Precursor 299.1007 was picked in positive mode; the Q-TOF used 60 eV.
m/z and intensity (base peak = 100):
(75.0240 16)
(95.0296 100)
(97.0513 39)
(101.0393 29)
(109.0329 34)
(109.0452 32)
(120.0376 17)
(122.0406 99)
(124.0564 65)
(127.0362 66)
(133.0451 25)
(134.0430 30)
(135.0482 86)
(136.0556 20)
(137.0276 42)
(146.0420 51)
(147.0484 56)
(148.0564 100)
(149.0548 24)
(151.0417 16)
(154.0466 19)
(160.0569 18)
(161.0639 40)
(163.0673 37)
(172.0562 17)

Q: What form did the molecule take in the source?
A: [M+H]+
Q: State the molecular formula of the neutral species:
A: C14H13F3N2O2
Q: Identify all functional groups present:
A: amide, benzene ring, aryl fluoride
Q: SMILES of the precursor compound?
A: Cc1nc(C)oc1C(=O)N(CC(F)F)c1ccc(F)cc1
